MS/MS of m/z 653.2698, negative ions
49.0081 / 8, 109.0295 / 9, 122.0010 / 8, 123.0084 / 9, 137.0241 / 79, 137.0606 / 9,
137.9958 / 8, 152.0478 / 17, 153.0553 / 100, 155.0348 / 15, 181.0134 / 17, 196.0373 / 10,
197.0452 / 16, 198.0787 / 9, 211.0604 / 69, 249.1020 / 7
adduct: [M+HCOO]-
formula: C33H40N2O9
fragments: 211.0604 C10H11O5-, 197.0452 C9H9O5-, 155.0348 C7H7O4-, 153.0553 C8H9O3-, 152.0478 C8H8O3-
class: Alkaloids and derivatives > Yohimbine alkaloids
smiles: COC(=O)C1C2CC3c4[nH]c5cc(OC)ccc5c4CCN3CC2CC(OC(=O)c2cc(OC)c(OC)c(OC)c2)C1OC
name: reserpine
main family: Apocynaceae
instrument: Orbitrap ID-X
collision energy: NCE 60
